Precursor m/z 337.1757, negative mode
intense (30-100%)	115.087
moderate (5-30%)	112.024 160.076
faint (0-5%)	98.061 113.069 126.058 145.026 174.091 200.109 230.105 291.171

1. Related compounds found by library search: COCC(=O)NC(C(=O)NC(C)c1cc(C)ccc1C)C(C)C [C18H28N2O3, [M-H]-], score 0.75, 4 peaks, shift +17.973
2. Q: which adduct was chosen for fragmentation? [M+HCOO]-
3. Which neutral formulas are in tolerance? C16H27ClF2 (+1.9 ppm), C16H24N2O3 (-4.1 ppm), C9H24N8OS (-6.4 ppm), C12H28N4S2 (+6.7 ppm), C14H29O4P (-9.8 ppm); 15 CHNOPSFCl formulas within 10 ppm
4. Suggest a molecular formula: C16H24N2O3
5. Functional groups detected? amide; methoxy; benzene ring
6. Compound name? 2-[3-(2-methoxyphenyl)butanamido]-N-methylbutanamide
7. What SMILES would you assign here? CCC(NC(=O)CC(C)c1ccccc1OC)C(=O)NC
8. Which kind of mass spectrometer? Bruker timsTOF Pro 2
9. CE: 40 eV
10. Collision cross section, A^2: 179.9
